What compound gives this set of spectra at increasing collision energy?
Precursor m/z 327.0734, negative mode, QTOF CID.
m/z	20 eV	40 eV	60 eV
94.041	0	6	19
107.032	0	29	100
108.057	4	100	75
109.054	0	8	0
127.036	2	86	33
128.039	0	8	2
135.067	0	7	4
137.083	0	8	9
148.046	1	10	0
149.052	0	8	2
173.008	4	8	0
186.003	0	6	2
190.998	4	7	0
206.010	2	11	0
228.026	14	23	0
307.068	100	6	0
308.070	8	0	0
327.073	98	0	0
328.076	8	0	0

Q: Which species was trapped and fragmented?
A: [M-H]-
Q: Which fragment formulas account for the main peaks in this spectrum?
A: 307.068 C13H12FN4O2S-; 206.010 C7H6F2NO2S-; 127.036 C7H5F2-; 108.057 C5H6N3-; 94.041 C4H4N3-
Q: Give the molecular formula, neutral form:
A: C13H14F2N4O2S
Q: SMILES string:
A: Cc1cc(S(=O)(=O)N2CCC(c3nnc[nH]3)C2)c(F)cc1F
